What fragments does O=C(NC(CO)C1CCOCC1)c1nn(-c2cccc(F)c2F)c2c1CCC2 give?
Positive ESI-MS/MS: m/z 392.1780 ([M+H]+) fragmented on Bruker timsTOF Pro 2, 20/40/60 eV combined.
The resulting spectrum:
247.0692   100 = C13H9F2N2O+; 392.1797   47 = C20H24F2N3O3+; 153.0391   12; 374.1687   11 = C20H22F2N3O2+; 128.1073   8 = C7H14NO+; 265.0802   6; 246.0844   5 = C13H10F2N3+; 219.0734   3 = C12H9F2N2+; 264.0952   2 = C13H12F2N3O+
